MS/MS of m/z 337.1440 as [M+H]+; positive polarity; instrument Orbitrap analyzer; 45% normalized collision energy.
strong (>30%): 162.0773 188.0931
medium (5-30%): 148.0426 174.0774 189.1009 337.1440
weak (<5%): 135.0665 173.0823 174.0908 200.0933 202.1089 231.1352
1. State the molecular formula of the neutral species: C14H20N6O2S
2. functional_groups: aniline nitrogen; sulfonamide; imidazole; pyrimidine
3. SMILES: c1nc2ncnc(N3CC(CN(C)S(=O)(=O)C4CC4)C3)c2n1C
